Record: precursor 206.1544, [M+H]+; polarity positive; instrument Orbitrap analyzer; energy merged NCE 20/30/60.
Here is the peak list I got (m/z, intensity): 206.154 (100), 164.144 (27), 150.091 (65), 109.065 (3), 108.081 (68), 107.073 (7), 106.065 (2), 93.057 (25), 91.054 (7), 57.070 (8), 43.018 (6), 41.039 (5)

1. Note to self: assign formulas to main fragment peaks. 164.144 C11H18N+, 150.091 C9H12NO+, 108.081 C7H10N+, 107.073 C7H9N+, 57.070 C4H9+
2. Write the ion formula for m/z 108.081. C7H10N+
3. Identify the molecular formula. C13H19NO
4. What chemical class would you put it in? Benzene and substituted derivatives / Anilides
5. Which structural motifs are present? amide; benzene ring
6. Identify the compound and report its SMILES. CCCCc1ccc(NC(C)=O)c(C)c1
